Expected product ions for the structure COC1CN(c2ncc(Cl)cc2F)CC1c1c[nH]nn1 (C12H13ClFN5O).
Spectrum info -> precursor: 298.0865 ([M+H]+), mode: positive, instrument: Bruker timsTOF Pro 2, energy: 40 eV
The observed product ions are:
80.050 100
82.065 71
92.049 91
93.057 69
129.986 76
171.012 82
197.028 78
209.028 73
Collision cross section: 161.4
